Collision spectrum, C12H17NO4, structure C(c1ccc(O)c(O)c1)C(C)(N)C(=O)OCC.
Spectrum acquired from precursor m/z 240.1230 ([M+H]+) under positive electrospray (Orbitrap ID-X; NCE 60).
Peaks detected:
56.050	16 = C3H6N+
57.057	4 = C3H7N+
65.039	12 = C5H5+
79.054	5 = C6H7+
91.054	6 = C7H7+
93.034	17 = C6H5O+
93.070	6
95.049	8 = C6H7O+
103.055	100 = C8H7+
104.062	3 = C8H8+
105.070	8 = C8H9+
111.044	30 = C6H7O2+
120.081	3 = C8H10N+
121.065	19 = C8H9O+
123.044	15 = C7H7O2+
131.050	37 = C9H7O+
139.040	6
149.060	7 = C9H9O2+
151.063	6 = C8H9NO2+
166.087	15 = C9H12NO2+
